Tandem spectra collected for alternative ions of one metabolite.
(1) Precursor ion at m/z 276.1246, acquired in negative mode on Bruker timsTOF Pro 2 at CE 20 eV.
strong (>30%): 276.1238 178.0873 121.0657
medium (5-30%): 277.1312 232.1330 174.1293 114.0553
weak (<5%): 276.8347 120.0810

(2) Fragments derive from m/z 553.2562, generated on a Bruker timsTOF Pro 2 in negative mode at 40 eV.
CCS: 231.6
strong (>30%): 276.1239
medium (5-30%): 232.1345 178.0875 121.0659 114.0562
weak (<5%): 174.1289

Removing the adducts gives 277.1319 from 276.1246 as [M-H]-; 277.1317 from 553.2562 as [2M-H]-.
What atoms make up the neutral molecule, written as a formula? C15H19NO4. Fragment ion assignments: from the [2M-H]- precursor, 276.1239 C15H18NO4-, 232.1345 C14H18NO2-, 178.0875 C10H12NO2-, 121.0659 C8H9O-, 114.0562 C5H8NO2-. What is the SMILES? Cc1cccc(C)c1OCC(=O)N1CCC(C(=O)O)C1.
